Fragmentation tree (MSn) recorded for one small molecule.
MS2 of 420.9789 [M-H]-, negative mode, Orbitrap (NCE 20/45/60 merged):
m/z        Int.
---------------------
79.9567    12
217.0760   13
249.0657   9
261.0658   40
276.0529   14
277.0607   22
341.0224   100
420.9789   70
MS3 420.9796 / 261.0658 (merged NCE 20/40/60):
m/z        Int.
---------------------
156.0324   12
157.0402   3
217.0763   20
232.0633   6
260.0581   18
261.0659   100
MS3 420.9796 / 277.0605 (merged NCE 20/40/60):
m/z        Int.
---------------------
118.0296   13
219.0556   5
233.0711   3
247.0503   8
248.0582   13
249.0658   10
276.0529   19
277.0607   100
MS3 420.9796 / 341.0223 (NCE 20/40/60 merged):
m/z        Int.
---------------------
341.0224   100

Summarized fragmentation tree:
C16H9N2O8S2-, minus O6S2 gives C16H9N2O2-
C16H9N2O8S2-, minus O3S gives C16H9N2O5S-
Question: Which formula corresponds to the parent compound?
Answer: C16H10N2O8S2
Question: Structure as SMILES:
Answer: O=C1C(c2[nH]c3ccc(S(=O)(=O)O)cc3c2O)=Nc2ccc(S(=O)(=O)O)cc21
Question: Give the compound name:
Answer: Indigotindisulfonic acid
